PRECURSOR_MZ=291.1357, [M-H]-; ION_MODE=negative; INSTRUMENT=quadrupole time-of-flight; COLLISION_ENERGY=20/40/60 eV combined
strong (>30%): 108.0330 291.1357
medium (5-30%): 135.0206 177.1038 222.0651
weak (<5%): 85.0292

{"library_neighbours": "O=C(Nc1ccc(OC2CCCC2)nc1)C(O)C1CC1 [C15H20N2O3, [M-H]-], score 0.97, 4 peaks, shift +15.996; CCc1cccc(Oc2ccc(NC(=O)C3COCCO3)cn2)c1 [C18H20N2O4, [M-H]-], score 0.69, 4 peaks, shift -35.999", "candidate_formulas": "C8H17F5N6 (-1.7 ppm), C15H20N2O4 (+2.3 ppm), C13H25FN2S2 (-4.6 ppm), C6H19F3N8S (+8.3 ppm), C12H24N2O4S (-9.2 ppm); 23 CHNOPSFCl formulas within 10 ppm", "formula": "C15H20N2O4", "smiles": "O=C(Nc1ccc(OC2CCCC2)nc1)C1(O)CCOC1"}
